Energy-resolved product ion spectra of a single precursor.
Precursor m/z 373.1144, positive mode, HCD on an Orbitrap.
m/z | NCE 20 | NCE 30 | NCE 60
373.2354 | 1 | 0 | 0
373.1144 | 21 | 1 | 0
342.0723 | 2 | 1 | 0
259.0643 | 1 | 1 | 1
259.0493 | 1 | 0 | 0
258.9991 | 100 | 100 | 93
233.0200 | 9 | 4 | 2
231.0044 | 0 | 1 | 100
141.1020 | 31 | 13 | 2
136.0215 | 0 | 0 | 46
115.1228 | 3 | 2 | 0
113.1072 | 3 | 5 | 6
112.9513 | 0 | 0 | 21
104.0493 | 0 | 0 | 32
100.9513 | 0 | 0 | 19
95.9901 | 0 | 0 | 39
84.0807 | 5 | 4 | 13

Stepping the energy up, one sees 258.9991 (C12H7N2OS2+) lose its lead to 231.0044 (C11H7N2S2+).
1. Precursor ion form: [M+H]+
2. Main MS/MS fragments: 258.9991 C12H7N2OS2+; 231.0044 C11H7N2S2+; 141.1020 C7H13N2O+; 84.0807 C5H10N+
3. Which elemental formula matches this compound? C18H20N4OS2
4. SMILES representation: CNC1CCCN(C(=O)c2cc3sc(Nc4ccccc4)nc3s2)C1
